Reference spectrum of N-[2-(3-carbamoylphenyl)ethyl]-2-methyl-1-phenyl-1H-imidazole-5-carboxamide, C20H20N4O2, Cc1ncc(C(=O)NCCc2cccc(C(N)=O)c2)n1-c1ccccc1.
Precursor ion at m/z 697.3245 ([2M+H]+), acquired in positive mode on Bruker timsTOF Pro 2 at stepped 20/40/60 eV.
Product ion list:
Abundant (above 30% of base peak): 332.1400,349.1665. Less abundant (5-30%): 159.0912. Low abundance (below 5%): 185.0711.
CCS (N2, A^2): 254.6
